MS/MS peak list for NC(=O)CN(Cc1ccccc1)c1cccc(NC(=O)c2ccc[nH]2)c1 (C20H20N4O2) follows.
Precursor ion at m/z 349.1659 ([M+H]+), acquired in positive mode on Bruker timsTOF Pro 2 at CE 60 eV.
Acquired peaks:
above 30% of base peak: 91.0543 [C7H7+]
5-30%: 106.0655 [C7H8N+] 121.0764 [C7H9N2+] 133.0762 [C8H9N2+] 211.1235 [C14H15N2+]
below 5%: 147.0562 [C8H7N2O+] 159.0560 [C9H7N2O+]
CCS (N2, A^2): 188.1
